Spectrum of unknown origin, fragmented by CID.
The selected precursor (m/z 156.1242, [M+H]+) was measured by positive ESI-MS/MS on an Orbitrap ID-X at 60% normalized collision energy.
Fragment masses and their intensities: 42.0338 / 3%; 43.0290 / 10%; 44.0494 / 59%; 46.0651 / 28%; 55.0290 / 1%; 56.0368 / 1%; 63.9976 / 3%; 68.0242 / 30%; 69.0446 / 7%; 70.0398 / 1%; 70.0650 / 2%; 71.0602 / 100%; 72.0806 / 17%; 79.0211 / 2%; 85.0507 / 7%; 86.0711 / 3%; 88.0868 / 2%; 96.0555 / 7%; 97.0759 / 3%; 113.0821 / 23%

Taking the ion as [M+H]+, the neutral mass is 156.1242 - 1.0073 = 155.1169 Da.
At 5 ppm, C6H13N5 stands as the lone formula (error -1.1 ppm, RDBE 3).
Fragments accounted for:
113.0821 C4H9N4+, loss of C2H5N
71.0602 C3H7N2+, loss of C3H7N3
68.0242 C2H2N3+, loss of C4H12N2
46.0651 C2H8N+, loss of C4H6N4
44.0494 C2H6N+, loss of C4H8N4
Pieces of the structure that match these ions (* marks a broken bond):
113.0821 *C1=NC(C)N=C(N)N1
What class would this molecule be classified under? Aminotriazines
Result: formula C6H13N5, SMILES CC1N=C(N)NC(N(C)C)=N1
